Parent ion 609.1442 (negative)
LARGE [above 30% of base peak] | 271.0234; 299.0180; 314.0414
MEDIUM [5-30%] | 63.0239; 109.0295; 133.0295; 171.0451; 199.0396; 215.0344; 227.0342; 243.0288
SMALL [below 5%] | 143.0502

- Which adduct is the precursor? [M-H]-
- Predicted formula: C27H30O16
- What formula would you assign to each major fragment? 314.0414 C16H10O7-, 299.0180 C15H7O7-, 271.0234 C14H7O6-
- Class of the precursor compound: Flavonoid glycosides
- Structure, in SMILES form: COc1cc(O)c2c(=O)c(OC3OC(CO)C(O)C(O)C3OC3OCC(O)C(O)C3O)c(-c3ccc(O)c(O)c3)oc2c1
- Instrument: Orbitrap ID-X, MSn scans merged into one pseudo-MS2
- Collision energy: merged NCE 20/40/45/60
